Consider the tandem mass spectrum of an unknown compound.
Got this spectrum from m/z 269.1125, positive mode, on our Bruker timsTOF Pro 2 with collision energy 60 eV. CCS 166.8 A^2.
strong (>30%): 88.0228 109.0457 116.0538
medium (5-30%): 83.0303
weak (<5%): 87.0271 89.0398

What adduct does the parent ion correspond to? [M+H]+. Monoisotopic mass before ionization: 268.1046. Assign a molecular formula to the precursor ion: C13H18FN2OS+. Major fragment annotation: 116.0538 C5H10NS+, 109.0457 C7H6F+, 88.0228 C3H6NS+. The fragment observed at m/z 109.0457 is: C7H6F+. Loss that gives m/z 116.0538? C8H8FNO. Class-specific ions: 109.0457 = fluorobenzyl. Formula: C13H17FN2OS. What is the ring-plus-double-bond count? 6. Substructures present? amide; tertiary amine; thioether; benzene ring; aryl fluoride. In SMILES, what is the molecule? O=C(CN1CCSCC1)NCc1ccc(F)cc1.
